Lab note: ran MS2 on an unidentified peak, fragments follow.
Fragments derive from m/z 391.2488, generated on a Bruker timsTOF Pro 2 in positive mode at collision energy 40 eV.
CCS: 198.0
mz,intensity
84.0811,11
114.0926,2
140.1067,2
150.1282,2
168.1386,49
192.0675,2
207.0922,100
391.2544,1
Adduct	[M+H]+
Formula	C24H30N4O
Smiles	c1(-n2cnc3ccccc32)ccc(CNC2CCN(C3CCCC3O)CC2)cc1
